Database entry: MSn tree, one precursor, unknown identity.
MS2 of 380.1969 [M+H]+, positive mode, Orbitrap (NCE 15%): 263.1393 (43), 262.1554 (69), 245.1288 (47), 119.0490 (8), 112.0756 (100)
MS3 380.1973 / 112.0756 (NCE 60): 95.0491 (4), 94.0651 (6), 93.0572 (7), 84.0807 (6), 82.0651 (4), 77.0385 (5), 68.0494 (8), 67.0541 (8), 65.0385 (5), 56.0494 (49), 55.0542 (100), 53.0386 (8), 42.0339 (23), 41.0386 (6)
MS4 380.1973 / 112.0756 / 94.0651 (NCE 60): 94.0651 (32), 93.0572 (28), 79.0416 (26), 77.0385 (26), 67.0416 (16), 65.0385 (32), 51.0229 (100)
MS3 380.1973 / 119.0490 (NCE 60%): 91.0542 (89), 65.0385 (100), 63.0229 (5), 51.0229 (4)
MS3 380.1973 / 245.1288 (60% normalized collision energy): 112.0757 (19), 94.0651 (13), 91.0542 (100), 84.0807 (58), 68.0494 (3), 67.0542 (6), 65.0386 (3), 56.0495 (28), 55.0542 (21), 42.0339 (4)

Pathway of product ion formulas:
C22H26N3O3+, minus C16H16N2O2 gives C6H10NO+, minus H2O gives C6H8N+
C22H26N3O3+, minus C14H19N3O2 gives C8H7O+
C22H26N3O3+, minus C8H9NO gives C14H17N2O2+
FORMULA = C22H25N3O3
SMILES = O=C(NCc1ccccc1)C1CCN(C(=O)NC2COc3ccccc32)CC1
